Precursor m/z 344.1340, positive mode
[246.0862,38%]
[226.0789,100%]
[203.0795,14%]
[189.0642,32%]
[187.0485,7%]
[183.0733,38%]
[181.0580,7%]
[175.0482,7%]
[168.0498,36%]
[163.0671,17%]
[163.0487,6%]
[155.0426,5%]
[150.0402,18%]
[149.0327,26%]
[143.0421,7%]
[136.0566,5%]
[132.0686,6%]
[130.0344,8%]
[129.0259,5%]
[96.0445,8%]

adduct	[M+H]+
formula	C14H16F3N5O2
smiles	Cc1cc(NC(=O)NCC2CCc3nc(C(F)(F)F)cn3C2)no1
name	3-(5-methyl-1,2-oxazol-3-yl)-1-{[2-(trifluoromethyl)-5H,6H,7H,8H-imidazo[1,2-a]pyridin-6-yl]methyl}urea
instrument	Bruker timsTOF Pro 2
collision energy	60 eV
